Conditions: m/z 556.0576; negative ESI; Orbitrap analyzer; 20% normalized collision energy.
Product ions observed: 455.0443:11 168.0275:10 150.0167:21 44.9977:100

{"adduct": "[M+HCOO]-", "neutral_mass": "511.0592", "candidate_formulas": "C19H18ClF4N3O5S (+0.4 ppm), C31H11F2N3OS (+0.6 ppm), C15H14N9O10P (-1.4 ppm); 282 CHNOPSFCl formulas within 5 ppm", "formula": "C19H18ClF4N3O5S", "precursor_ion": "C20H19ClF4N3O7S-", "fragments": "44.9977 CHO2-", "name": "Tiafenacil", "smiles": "COC(=O)CCNC(=O)C(C)Sc1cc(-n2c(=O)cc(C(F)(F)F)n(C)c2=O)c(F)cc1Cl"}
